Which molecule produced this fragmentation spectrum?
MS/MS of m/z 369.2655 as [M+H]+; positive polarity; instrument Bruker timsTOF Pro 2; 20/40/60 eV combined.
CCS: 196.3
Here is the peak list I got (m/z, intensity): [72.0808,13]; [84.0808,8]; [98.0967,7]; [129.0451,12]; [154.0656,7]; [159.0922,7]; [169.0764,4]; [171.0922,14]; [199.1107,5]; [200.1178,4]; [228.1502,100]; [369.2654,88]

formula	C22H32N4O
smiles	CC1CCC(NC(=O)C(C)N2CCCN(c3ccccc3C#N)CC2)CC1
name	2-[4-(2-cyanophenyl)-1,4-diazepan-1-yl]-N-(4-methylcyclohexyl)propanamide
